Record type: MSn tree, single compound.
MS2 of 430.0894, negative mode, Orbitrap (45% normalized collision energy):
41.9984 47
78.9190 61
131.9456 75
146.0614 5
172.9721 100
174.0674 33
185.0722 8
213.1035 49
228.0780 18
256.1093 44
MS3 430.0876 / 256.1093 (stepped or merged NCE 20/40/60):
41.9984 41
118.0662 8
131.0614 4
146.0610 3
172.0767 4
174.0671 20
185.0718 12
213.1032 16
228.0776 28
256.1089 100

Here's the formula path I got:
C19H21BrN5O2-, minus C5H7BrN2 gives C14H14N3O2-
1. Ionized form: [M-H]-
2. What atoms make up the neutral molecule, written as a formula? C19H22BrN5O2
3. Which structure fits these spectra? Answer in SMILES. c1(C(=O)NN=C(C)c2cccc(NC(=O)C3CCC3)c2)c(Br)c(C)nn1C
